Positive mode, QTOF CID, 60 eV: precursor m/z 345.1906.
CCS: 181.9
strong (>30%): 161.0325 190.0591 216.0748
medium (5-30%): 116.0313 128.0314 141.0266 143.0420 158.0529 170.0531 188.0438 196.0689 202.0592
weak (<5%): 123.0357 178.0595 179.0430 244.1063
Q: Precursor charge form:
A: [M+H]+
Q: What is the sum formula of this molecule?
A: C16H23F3N4O
Q: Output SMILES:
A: Cc1cc(C(F)(F)F)nc(N2CCC(NC3CCOCC3)CC2)n1
